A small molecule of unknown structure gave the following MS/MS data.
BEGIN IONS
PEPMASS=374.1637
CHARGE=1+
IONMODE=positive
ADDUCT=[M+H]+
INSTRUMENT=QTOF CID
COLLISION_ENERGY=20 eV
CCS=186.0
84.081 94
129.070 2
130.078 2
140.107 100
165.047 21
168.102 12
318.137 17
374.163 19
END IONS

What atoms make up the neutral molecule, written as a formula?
C20H24ClN3O2
Top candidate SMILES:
CCC(=O)N1CCCCC1c1nc(C2(c3cccc(Cl)c3)CCC2)no1
